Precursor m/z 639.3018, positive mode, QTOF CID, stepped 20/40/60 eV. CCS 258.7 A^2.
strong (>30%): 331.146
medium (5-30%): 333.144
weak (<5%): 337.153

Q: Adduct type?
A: [2M+Na]+
Q: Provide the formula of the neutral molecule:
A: C16H24N2O2S
